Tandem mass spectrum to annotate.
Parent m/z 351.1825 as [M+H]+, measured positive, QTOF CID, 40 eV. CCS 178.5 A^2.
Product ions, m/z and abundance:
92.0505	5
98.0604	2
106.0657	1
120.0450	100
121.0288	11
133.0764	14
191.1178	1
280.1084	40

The [M+H]+ assignment implies a neutral mass of 351.1825 - 1.0073 = 350.1752 Da.
Elemental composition C20H22N4O2 (+2.7 ppm, RDBE 12), picked from 44 formulas within 10 ppm.
Explaining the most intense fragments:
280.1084 C16H14N3O2+, loss of pyrrolidine (C4H9N)
133.0764 C8H9N2+, loss of C12H14N2O2
120.0450 C7H6NO+, loss of C13H17N3O
92.0505 C6H6N+, loss of C14H17N3O2
Which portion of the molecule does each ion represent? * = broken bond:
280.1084 *C(=O)c1ccc(NC(=O)C2CCc3ncncc3C2)cc1
133.0764 *C1CCc2ncncc2C1
92.0505 *Nc1ccc(*)cc1
Taken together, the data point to N-[4-(pyrrolidine-1-carbonyl)phenyl]-5,6,7,8-tetrahydroquinazoline-6-carboxamide (C20H22N4O2; O=C(Nc1ccc(C(=O)N2CCCC2)cc1)C1CCc2ncncc2C1).
